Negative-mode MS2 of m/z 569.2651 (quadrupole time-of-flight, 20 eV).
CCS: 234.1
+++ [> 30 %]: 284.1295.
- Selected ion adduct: [2M-H]-
- Give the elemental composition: C17H19NO3
- Assign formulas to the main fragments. 284.1295 C17H18NO3-
